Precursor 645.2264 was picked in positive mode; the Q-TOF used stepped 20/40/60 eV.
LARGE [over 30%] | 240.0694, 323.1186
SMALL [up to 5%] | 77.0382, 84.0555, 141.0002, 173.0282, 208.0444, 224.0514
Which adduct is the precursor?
[2M+H]+
Neutral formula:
C14H18N4O3S
Which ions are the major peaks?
84.0555 C3H6N3+
Translate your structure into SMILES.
COC1CC(c2nncn2C)N(S(=O)(=O)c2ccccc2)C1
